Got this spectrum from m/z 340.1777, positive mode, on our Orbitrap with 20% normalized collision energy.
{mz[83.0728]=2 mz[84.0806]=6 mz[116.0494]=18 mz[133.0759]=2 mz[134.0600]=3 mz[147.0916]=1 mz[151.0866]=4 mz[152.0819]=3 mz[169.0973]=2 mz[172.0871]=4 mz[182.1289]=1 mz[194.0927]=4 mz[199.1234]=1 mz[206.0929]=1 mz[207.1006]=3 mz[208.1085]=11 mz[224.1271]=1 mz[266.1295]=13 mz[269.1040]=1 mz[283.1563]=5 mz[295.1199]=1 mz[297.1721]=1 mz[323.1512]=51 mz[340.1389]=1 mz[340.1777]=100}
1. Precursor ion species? [M+H]+
2. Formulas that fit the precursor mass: C12H27Cl2N7 (-0.2 ppm), C18H21N5O2 (+2.6 ppm), C10H22F5N5O2 (+3.1 ppm), C14H29NO6S (-3.3 ppm); 17 CHNOPSFCl formulas within 5 ppm
3. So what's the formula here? C18H21N5O2
4. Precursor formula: C18H22N5O2+
5. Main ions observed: 323.1512 C18H19N4O2+; 266.1295 C16H16N3O+; 116.0494 C8H6N+
6. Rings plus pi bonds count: 11
7. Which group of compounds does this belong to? Benzene and substituted derivatives / Benzonitriles
8. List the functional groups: primary amine, nitrile, benzene ring, piperidine, pyrimidine
9. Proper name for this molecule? Alogliptin
10. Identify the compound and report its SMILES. Cn1c(=O)cc(N2CCCC(N)C2)n(Cc2ccccc2C#N)c1=O
